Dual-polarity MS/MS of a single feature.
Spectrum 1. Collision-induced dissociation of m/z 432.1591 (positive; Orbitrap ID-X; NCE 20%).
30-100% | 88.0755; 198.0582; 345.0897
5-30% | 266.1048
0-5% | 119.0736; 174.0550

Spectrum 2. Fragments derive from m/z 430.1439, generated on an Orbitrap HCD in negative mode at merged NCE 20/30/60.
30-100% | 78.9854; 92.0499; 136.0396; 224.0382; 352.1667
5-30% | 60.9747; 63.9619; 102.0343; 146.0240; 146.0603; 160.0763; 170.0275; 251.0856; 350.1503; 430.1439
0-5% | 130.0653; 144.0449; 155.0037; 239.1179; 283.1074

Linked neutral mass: 431.1518 from 432.1591 as [M+H]+, 431.1512 from 430.1439 as [M-H]-
1. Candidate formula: C21H25N3O5S
2. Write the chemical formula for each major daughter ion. from the [M+H]+ precursor, 345.0897 C17H17N2O4S+; 198.0582 C9H12NO2S+; 88.0755 C4H10NO+
3. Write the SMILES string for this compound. CC(C(=O)Nc1ccccc1C(=O)N1CCOCC1)N(c1ccccc1)S(C)(=O)=O
